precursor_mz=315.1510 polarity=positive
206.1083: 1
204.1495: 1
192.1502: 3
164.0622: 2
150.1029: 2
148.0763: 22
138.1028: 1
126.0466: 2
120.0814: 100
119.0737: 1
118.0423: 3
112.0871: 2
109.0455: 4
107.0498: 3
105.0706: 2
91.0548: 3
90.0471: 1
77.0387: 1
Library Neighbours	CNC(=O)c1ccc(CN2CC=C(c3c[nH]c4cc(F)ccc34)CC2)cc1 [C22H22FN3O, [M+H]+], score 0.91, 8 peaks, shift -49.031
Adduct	[M+H]+
Neutral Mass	314.1431
Formula	C18H19FN2O2
Diagnostic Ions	109.0455 = fluorobenzyl; 91.0548 = benzyl/tropylium
Smiles	c1cc(CN(C)C(=O)Cc2ccccc2F)ccc1C(=O)NC
Instrument	Bruker timsTOF Pro 2
Collision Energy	40 eV
Ccs	178.4
